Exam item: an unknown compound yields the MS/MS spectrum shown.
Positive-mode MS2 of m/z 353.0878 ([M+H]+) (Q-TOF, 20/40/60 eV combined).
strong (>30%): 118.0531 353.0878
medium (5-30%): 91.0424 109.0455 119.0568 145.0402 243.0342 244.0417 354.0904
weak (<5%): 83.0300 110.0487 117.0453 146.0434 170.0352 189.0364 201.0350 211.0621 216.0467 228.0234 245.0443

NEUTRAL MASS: 352.0794
PRECURSOR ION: C18H14FN4OS+
FORMULA: C18H13FN4OS
GROUPS: benzene ring; pyridine; thiazole; aryl fluoride
SMILES: O=C(N=c1sccn1Cc1ccccc1F)c1c[nH]c2ncccc12
